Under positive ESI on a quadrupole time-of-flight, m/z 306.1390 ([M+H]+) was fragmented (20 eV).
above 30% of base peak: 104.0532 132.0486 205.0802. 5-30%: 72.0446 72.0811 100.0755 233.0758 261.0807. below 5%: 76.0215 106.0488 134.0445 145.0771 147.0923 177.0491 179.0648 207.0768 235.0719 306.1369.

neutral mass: 305.1310
precursor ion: C14H20N5OS+
fragments: 132.0486 C5H10NOS+; 104.0532 C4H10NS+; 72.0811 C4H10N+
formula: C14H19N5OS
rdbe: 8
groups: amide, thioether, benzene ring
name: 2-{[1-(2,6-dimethylphenyl)-1H-1,2,3,4-tetrazol-5-yl]sulfanyl}-N,N-dimethylpropanamide
smiles: C(=O)(C(C)Sc1nnnn1-c1c(C)cccc1C)N(C)C
